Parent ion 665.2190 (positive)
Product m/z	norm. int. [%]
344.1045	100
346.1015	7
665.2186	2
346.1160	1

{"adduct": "[2M+Na]+", "formula": "C15H19N3O3S", "precursor_ion": "C30H38N6NaO6S2+", "instrument": "Bruker timsTOF Pro 2", "collision_energy": "20 eV", "ccs": "239.5"}
